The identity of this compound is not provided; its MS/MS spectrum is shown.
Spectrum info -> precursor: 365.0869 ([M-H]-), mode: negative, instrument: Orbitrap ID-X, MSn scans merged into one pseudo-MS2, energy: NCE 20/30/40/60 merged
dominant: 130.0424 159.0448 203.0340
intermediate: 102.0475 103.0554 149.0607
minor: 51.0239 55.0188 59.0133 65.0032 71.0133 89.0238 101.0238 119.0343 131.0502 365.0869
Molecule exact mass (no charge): 366.0951. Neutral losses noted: C6H10O5 (an anhydrohexose) to 203.0340. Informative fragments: 59.0133 = acetate or sugar cross-ring ion. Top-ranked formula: C17H18O9. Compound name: Psoralenoside. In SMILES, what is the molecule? C1(Oc2cc3occc3cc2C=CC(=O)O)OC(CO)C(O)C(O)C1O. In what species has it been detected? Cullen corylifolium, Cullen plicatum.
